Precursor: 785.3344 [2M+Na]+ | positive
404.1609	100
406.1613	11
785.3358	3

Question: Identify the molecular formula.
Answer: C18H27N3O4S
Question: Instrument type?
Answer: Bruker timsTOF Pro 2
Question: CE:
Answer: 20/40/60 eV combined
Question: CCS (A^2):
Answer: 278.8
